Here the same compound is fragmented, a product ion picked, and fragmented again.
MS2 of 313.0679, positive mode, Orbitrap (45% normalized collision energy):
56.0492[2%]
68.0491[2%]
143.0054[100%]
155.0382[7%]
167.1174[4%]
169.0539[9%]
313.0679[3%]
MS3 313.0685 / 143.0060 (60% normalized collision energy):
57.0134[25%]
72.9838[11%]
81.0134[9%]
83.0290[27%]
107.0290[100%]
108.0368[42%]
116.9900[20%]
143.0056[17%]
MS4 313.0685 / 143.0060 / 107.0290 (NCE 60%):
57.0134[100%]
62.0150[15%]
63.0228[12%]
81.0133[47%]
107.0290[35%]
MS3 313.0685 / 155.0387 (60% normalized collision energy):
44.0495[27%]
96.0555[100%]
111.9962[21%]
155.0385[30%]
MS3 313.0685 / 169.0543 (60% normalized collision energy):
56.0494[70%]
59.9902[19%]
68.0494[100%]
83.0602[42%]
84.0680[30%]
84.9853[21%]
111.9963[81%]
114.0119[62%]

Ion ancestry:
C13H15ClFN4S+, minus C6H10N4S gives C7H5ClF+, minus ClH gives C7H4F+
C13H15ClFN4S+, minus C8H8ClF gives C5H7N4S+
C13H15ClFN4S+, minus C7H6ClF gives C6H9N4S+
- What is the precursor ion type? [M+H]+
- Formula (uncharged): C13H14ClFN4S
- Candidate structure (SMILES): Fc1cccc(Cl)c1CN1CCN(c2cnsn2)CC1
